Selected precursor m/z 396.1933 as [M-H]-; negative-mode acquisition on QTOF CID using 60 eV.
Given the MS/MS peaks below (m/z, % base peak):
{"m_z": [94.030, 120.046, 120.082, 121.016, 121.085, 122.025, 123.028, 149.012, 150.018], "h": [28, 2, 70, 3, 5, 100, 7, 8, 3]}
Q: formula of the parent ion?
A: C22H26N3O4-
Q: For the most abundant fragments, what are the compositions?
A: 149.012 C7H3NO3-, 122.025 C6H4NO2-, 120.082 C8H10N-, 94.030 C5H4NO-
Q: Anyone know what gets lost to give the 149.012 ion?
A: C15H23N2O
Q: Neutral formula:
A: C22H27N3O4
Q: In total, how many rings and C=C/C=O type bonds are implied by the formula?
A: 11
Q: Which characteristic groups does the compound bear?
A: amide; tertiary amine; benzene ring
Q: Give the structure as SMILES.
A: CCc1ccc(NC(=O)CN(CC)CC(=O)Nc2ccc3c(c2)OCCO3)cc1
